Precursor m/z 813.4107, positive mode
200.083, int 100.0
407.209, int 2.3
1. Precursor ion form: [2M+H]+
2. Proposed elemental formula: C23H26N4O3
3. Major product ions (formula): 200.083 C11H10N3O+
4. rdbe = 13
5. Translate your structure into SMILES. CCc1c(C(=O)N2CC(Cc3cc(OC)cc(OC)c3)C2)cnn1-c1ccccn1
6. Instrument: Bruker timsTOF Pro 2
7. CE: 60 eV
8. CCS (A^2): 288.7
